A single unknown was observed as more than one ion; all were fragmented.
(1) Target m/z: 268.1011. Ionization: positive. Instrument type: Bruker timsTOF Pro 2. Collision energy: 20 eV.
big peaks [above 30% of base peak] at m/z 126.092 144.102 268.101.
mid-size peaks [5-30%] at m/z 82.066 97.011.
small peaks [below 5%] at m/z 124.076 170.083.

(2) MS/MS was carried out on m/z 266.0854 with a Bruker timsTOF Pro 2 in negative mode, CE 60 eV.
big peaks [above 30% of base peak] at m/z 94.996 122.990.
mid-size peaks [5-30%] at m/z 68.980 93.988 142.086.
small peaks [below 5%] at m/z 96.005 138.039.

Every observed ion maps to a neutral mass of 267.0938 from 268.1011 as [M+H]+, 267.0927 from 266.0854 as [M-H]-.
Question: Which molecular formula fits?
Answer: C13H17NO3S
Question: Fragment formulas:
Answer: from the [M+H]+ precursor, 144.102 C7H14NO2+, 126.092 C7H12NO+, 97.011 C5H5S+, 82.066 C5H8N+
Question: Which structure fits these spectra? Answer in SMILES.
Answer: C(=O)(Cc1ccsc1)N1CCC(CCC(=O)O)C1
